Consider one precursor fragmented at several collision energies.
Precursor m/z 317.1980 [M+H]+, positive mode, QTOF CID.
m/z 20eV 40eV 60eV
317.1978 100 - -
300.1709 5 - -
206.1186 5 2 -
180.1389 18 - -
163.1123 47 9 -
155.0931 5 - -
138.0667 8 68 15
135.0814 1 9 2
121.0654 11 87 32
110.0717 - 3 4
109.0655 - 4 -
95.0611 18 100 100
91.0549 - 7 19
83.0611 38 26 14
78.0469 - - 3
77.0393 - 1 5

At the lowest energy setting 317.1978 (C17H25N4O2+) is the base peak; at the highest, 95.0611 (C5H7N2+) is.
Key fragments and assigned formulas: 180.1389 C11H18NO+; 163.1123 C11H15O+; 138.0667 C6H8N3O+; 95.0611 C5H7N2+; 91.0549 C7H7+; 83.0611 C4H7N2+. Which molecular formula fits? C17H24N4O2. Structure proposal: COc1cccc(C(C)(C)CNC(=O)NCc2ccnn2C)c1.
